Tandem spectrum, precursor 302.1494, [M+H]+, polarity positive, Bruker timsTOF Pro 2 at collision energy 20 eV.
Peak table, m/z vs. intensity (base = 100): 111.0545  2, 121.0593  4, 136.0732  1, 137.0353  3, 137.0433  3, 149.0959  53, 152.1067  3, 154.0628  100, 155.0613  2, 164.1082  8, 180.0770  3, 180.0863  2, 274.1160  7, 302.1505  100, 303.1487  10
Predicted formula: C16H19N3O3. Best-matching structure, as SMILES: CCOc1ccc(C(C)NC(=O)c2ccc(=O)n(C)n2)cc1.
